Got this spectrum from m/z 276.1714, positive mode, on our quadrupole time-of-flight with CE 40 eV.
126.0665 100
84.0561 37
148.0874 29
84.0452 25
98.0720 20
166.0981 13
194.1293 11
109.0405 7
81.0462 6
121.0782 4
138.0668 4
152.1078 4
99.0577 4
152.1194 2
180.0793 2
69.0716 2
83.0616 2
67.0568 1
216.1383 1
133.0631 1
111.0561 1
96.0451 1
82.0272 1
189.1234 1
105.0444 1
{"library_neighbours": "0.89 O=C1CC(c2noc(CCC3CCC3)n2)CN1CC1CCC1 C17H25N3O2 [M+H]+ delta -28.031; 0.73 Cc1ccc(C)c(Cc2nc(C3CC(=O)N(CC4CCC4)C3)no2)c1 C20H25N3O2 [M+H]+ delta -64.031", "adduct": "[M+H]+", "candidate_formulas": "C8H21N9S (+0.2 ppm), C15H21N3O2 (+2.7 ppm), C10H21F4N3O (+7.4 ppm), C8H18FN9O (+8.3 ppm); 9 CHNOPSFCl formulas within 10 ppm", "formula": "C15H21N3O2", "groups": "lactam", "smiles": "O=C1CC(c2noc(C3CCC3)n2)CN1CC1CCC1"}
